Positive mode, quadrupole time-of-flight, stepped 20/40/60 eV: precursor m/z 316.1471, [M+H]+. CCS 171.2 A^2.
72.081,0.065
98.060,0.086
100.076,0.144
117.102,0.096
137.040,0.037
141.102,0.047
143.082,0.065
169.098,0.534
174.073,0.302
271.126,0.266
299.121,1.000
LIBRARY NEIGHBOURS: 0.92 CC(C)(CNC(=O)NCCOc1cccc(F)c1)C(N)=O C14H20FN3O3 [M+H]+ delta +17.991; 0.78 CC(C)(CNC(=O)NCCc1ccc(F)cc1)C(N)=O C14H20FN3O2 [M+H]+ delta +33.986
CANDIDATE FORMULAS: C14H19F2N3O3 (+1.2 ppm), C19H22ClNO (+2.6 ppm), C12H16F3N7 (-6.7 ppm), C15H26NO2PS (-7.5 ppm); 34 CHNOPSFCl formulas within 10 ppm
FORMULA: C14H19F2N3O3
NEUTRAL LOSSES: H3N (ammonia) to 299.121; CH3NO (formamide (or NH3 + CO)) to 271.126
GROUPS: amide; urea; benzene ring; aryl fluoride
SMILES: CC(C)(CNC(=O)NCCOc1ccc(F)c(F)c1)C(N)=O
